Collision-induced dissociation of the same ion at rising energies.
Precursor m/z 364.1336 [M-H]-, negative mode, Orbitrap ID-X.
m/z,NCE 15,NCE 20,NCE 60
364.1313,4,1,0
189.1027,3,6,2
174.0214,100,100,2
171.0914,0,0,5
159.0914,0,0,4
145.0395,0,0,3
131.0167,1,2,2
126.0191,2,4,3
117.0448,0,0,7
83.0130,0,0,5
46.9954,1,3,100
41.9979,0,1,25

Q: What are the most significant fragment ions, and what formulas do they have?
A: 46.9954 CH3S-; 41.9979 CNO-
Q: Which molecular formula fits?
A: C17H23N3O4S
Q: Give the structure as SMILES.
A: CSCCC(NC(=O)N1c2ccccc2NC(=O)C1C(C)C)C(=O)O
